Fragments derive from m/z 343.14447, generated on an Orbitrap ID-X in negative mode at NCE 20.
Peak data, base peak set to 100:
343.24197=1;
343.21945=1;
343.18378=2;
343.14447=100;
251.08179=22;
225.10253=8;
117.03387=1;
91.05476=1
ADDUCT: [M-H]-
NEUTRAL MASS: 344.1525
FORMULA: C22H20N2O2
SMILES: Cc1ccccc1C(=O)Nc1cccc(NC(=O)Cc2ccccc2)c1
